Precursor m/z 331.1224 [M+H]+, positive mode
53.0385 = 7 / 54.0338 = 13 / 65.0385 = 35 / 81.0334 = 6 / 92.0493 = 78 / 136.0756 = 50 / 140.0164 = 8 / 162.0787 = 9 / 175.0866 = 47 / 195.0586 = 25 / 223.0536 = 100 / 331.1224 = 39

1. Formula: C16H18N4O2S
2. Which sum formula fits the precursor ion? C16H19N4O2S+
3. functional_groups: amide; thioether; pyridine; pyrimidine
4. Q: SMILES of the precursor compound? CCc1cc(=O)n2c(n1)SCC2CC(=O)NCc1ccncc1
5. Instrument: Orbitrap ID-X, MSn scans merged into one pseudo-MS2
6. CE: NCE 20/30/40/60 merged
